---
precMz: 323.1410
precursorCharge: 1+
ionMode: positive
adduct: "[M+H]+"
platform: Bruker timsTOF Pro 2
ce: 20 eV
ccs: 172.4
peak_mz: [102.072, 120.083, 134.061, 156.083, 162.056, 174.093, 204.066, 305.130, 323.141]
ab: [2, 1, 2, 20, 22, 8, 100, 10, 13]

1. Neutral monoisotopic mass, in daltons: 322.1329
2. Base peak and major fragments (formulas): 305.130 C16H18FN2O3+; 174.093 C8H13FNO2+; 156.083 C8H11FNO+
3. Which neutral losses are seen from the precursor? H2O (water) to 305.130
4. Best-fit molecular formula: C16H19FN2O4
5. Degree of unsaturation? 8
6. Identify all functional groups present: amide, lactam, alcohol, benzene ring, pyrrolidine
7. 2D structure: O=C1COc2ccccc2N1CCC(=O)N1CC(F)CC1CO
